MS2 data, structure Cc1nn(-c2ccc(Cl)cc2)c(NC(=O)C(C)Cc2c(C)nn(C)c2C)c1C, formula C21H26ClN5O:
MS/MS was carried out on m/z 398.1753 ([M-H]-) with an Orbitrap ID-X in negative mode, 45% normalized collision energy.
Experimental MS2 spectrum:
109.0768  5 "C6H9N2-"
110.0721  4 "C5H8N3-"
126.0112  5
126.9952  22
136.0512  46 "C6H6N3O-"
194.1297  4 "C10H16N3O-"
211.0748  8
220.0643  100 "C11H11ClN3-"
258.0800  34 "C14H13ClN3-"
260.0593  23 "C13H11ClN3O-"
270.1721  4 "C15H20N5-"
398.1755  54 "C21H25ClN5O-"
